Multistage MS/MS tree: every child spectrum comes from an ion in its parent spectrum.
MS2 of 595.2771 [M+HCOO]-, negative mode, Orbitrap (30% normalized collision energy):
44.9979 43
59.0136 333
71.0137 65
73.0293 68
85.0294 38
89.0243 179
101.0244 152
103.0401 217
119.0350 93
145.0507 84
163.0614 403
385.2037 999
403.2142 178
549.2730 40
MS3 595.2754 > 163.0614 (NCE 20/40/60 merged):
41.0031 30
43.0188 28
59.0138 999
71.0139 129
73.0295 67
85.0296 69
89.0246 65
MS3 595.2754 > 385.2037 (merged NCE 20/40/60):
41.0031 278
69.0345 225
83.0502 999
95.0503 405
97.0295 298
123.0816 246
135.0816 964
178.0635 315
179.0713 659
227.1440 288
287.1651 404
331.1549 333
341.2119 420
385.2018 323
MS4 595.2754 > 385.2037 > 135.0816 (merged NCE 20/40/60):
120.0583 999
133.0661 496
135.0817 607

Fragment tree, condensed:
C30H43O12- -(C24H32O7)-> C6H11O5-
C30H43O12- -(C7H14O7)-> C23H29O5- -(C14H18O4)-> C9H11O-
What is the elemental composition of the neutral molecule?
C29H42O10
Assigned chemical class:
Lipids and lipid-like molecules > Steroids and steroid derivatives
Name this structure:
Convallatoxin
2D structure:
C1CC2(O)CC(OC3OC(C)C(O)C(O)C3O)CCC2(C=O)C2CCC3(C)C(C4=CC(=O)OC4)CCC3(O)C12
Where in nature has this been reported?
Convallaria majalis, Antiaris toxicaria, Streblus asper, among others
